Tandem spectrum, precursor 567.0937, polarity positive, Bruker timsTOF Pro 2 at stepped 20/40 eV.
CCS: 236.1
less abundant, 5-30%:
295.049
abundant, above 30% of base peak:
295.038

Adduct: [2M+Na]+
Neutral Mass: 272.0521
Formula: C10H7F3N4O2
